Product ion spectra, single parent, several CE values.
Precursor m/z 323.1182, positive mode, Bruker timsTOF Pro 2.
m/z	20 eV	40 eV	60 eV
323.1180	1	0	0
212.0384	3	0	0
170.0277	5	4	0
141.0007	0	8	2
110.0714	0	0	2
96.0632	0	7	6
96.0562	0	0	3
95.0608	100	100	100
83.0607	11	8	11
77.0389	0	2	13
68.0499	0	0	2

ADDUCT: [M+H]+
FRAGMENTS: 95.0608 C5H7N2+; 83.0607 C4H7N2+; 77.0389 C6H5+
FORMULA: C14H18N4O3S
NAME: 3-benzenesulfonamido-N-[(1-methyl-1H-pyrazol-4-yl)methyl]propanamide
SMILES: Cn1cc(CNC(=O)CCNS(=O)(=O)c2ccccc2)cn1
